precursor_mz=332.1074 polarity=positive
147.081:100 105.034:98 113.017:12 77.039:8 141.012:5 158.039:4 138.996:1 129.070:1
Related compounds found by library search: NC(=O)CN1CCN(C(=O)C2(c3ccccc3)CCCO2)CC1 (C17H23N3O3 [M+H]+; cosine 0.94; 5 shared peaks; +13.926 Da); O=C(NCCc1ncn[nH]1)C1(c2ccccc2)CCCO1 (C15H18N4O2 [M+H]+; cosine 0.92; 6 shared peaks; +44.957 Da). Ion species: [M+H]+. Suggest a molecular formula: C16H17N3O3S. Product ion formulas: 158.039 C5H8N3OS+; 147.081 C10H11O+; 141.012 C5H5N2OS+; 113.017 C4H5N2S+; 105.034 C7H5O+; 77.039 C6H5+. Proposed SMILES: N(C(=O)C1(c2ccccc2)CCCO1)c1nc(CC(N)=O)cs1. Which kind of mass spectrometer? Bruker timsTOF Pro 2. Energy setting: 40 eV. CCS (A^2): 180.5.
